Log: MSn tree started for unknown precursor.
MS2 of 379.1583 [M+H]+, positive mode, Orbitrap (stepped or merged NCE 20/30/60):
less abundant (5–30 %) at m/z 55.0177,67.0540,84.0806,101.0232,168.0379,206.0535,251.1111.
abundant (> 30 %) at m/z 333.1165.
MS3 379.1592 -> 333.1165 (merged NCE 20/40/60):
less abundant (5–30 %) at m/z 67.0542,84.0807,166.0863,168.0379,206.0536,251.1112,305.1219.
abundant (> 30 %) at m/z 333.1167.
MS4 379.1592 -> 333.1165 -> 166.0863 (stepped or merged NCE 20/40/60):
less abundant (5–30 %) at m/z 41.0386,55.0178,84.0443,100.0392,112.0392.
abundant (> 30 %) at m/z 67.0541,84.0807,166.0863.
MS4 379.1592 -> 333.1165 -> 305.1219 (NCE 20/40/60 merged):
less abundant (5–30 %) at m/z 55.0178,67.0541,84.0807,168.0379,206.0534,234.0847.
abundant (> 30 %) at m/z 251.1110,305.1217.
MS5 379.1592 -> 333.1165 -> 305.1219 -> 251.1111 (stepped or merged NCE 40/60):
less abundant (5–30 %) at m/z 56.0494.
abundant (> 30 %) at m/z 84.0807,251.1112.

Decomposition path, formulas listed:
C15H22F3N4O4+ -(C2H6O)-> C13H16F3N4O3+ -(C4H4F3N3O)-> C9H12NO2+
C15H22F3N4O4+ -(C2H6O)-> C13H16F3N4O3+ -(CO)-> C12H16F3N4O2+ -(C3H2O)-> C9H14F3N4O+
Assigned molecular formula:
C15H21F3N4O4
Please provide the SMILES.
CCOC(=O)CCC(=O)N1CCC(n2nc(C(F)(F)F)n(C)c2=O)CC1
